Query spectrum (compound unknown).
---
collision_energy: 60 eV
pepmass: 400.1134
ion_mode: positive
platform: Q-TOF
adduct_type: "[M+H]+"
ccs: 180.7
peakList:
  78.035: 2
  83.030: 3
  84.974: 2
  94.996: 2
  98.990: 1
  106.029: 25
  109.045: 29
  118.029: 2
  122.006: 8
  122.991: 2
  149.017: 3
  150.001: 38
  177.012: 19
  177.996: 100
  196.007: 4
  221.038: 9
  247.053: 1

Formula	C20H18FN3O3S
Smiles	O=C(Cc1ccccc1F)N1CCN(C(=O)c2csc(-c3ccoc3)n2)CC1
